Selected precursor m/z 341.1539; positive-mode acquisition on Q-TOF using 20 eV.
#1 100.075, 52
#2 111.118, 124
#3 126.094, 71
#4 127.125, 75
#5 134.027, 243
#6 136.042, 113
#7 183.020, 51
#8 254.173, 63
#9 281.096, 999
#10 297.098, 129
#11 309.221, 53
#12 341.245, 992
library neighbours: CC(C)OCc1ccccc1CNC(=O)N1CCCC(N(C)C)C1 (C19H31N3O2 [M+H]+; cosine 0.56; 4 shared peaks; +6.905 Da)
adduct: [M+H]+
neutral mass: 340.1457
candidate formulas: C15H22FN4O2P (+0.5 ppm), C16H24N2O4S (+2.8 ppm), C8H20F4N6O4 (-4.7 ppm); 61 CHNOPSFCl formulas within 10 ppm
formula: C16H24N2O4S
fragments: 281.096 C13H17N2O3S+; 136.042 C4H10NO2S+; 134.027 C4H8NO2S+; 100.075 C5H10NO+
smiles: CC(C)OCc1cccc(CNC(=O)N2CCS(=O)(=O)CC2)c1
name: 1,1-dioxo-N-({3-[(propan-2-yloxy)methyl]phenyl}methyl)-1lambda6-thiomorpholine-4-carboxamide
